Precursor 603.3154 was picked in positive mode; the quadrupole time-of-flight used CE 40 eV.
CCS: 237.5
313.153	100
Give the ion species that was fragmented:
[2M+Na]+
Proposed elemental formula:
C16H22N2O3
What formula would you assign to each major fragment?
313.153 C16H22N2NaO3+
